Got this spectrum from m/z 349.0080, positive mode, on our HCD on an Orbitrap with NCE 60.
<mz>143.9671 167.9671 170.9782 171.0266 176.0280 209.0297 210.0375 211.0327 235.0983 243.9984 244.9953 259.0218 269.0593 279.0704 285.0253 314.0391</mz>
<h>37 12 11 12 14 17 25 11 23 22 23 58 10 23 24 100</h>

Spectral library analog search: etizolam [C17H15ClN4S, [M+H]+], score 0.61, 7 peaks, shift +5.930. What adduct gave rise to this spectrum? [M+H]+. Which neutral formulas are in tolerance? C15H10Cl2N4S (+1.2 ppm), C9H14ClFN2O5S2 (-2.7 ppm), C7H14Cl2N6O2S2 (+3.0 ppm); 70 CHNOPSFCl formulas within 5 ppm. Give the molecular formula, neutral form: C15H10Cl2N4S. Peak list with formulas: 314.0391 C15H11ClN4S+; 279.0704 C15H11N4S+; 176.0280 C8H6N3S+; 143.9671 C5H3ClNS+. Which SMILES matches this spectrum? Cc1nnc2n1-c1sc(Cl)cc1C(c1ccccc1Cl)=NC2.
